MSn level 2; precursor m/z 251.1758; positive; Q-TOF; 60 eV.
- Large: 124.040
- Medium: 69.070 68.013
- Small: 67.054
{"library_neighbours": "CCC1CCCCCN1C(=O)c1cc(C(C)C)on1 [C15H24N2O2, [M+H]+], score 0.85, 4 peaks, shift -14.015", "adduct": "[M+H]+", "candidate_formulas": "C7H22N8S (-1.2 ppm), C14H22N2O2 (+1.6 ppm), C11H23FN2O3 (-3.0 ppm), C9H23ClN6 (+5.0 ppm), C13H27ClO2 (-5.7 ppm); 7 CHNOPSFCl formulas within 10 ppm", "formula": "C14H22N2O2", "rdbe": "5", "smiles": "CCc1ocnc1C(=O)NC1CCCC(C)CC1", "name": "5-ethyl-N-(4-methylcycloheptyl)-1,3-oxazole-4-carboxamide"}
